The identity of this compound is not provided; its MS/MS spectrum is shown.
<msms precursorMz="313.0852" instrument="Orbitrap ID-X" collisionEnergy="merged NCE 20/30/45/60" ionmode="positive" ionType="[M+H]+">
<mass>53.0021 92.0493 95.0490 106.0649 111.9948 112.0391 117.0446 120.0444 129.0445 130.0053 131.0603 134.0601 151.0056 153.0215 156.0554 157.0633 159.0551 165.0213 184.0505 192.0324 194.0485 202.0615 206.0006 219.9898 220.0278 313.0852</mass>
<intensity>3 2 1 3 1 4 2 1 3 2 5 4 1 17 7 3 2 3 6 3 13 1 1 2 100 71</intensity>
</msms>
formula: C16H13ClN4O
smiles: Cc1c(C(=O)Nc2ccccc2)cnn1-c1cccnc1Cl
